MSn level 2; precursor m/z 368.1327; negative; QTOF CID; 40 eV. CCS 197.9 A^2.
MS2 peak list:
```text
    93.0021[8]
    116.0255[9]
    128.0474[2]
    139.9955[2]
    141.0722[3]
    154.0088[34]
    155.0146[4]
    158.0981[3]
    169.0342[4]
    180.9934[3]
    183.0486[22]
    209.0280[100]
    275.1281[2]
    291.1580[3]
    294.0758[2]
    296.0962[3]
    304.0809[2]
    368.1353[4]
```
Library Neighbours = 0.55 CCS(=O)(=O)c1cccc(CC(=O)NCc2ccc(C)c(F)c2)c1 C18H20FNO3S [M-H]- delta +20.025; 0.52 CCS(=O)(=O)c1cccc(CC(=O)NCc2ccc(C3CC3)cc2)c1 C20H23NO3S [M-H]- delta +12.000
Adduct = [M-H]-
Candidate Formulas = C21H23NO3S (+0.3 ppm), C9H23F3N5O5P (+2.9 ppm), C24H19NO3 (+9.4 ppm), C14H24FNO9 (-9.6 ppm); 80 CHNOPSFCl formulas within 10 ppm
Formula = C21H23NO3S
Smiles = CCS(=O)(=O)c1cccc(CC(=O)N2Cc3ccccc3C3(CC3)C2)c1
Name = 1-{2',3'-dihydro-1'H-spiro[cyclopropane-1,4'-isoquinolin]-2'-yl}-2-[3-(ethanesulfonyl)phenyl]ethan-1-one
